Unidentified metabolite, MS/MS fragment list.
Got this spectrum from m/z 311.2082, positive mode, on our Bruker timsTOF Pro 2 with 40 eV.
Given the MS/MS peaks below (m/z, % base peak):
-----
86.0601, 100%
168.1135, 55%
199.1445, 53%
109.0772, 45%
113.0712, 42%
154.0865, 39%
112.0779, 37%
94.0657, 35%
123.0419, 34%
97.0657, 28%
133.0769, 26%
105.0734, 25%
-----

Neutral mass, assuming [M+H]+: 311.2082 - 1.0073 = 310.2009 Da.
13 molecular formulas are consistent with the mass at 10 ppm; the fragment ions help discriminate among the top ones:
C15H26N4O3 +1.4 ppm, 81%
C9H27N8O2P +4.7 ppm, 61%
C13H23FN8 -6.6 ppm, 75%
C13H25F3N4O +9.3 ppm, 57%
Peak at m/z 154.0865: consistent with C8H12NO2+ from C15H26N4O3, impossible for C13H23FN8.
Consensus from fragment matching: C15H26N4O3 (+1.4 ppm error, RDBE 5).
Fragment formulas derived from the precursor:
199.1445 C10H19N2O2+, loss of C5H8N2O
168.1135 C8H14N3O+, loss of C7H13NO2
154.0865 C8H12NO2+, loss of C7H15N3O
113.0712 C5H9N2O+, loss of C10H18N2O2
112.0779 C6H10NO+, loss of C9H17N3O2
109.0772 C6H9N2+, loss of C9H18N2O3
97.0657 C6H9O+, loss of C9H18N4O2
94.0657 C6H8N+, loss of C9H19N3O3
86.0601 C4H8NO+, loss of C11H19N3O2
Cleavage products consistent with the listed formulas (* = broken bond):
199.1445 *C(NC(=O)CN(C)C)C1CCOCC1
154.0865 *CC(=O)NC(*)C1CCOCC1
113.0712 *c1nc(C(C)C)no1
112.0779 *NC(*)C1CCOCC1
Best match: 2-(dimethylamino)-N-[(oxan-4-yl)[3-(propan-2-yl)-1,2,4-oxadiazol-5-yl]methyl]acetamide (C15H26N4O3), SMILES CC(C)c1noc(C(NC(=O)CN(C)C)C2CCOCC2)n1
